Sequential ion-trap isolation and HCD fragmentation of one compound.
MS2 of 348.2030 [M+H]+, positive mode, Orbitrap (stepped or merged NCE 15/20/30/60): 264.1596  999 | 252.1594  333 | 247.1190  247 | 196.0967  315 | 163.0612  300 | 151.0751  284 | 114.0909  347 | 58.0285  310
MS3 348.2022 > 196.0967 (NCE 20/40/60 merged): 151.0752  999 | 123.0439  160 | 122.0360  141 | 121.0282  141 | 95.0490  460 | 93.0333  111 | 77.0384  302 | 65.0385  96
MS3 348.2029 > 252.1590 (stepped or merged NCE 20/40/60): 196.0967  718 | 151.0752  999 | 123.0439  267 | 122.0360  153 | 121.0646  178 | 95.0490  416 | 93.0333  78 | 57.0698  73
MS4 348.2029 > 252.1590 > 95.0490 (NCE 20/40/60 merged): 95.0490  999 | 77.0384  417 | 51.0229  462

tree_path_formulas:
C17H26N5O3+ -(C7H12N4)-> C10H14NO3+
C17H26N5O3+ -(C3H4N4)-> C14H22NO3+ -(C8H15NO2)-> C6H7O+
- Formula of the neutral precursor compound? C17H25N5O3
- SMILES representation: CCOc1cc(CNc2ncn[nH]2)ccc1OCC(=O)NC(C)(C)C
